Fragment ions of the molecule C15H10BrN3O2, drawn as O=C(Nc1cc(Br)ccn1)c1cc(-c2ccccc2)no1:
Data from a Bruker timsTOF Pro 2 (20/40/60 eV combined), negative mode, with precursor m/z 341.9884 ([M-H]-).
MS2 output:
> 30 %: m/z 194.9563,341.9897
5–30 %: m/z 78.9190,196.9350
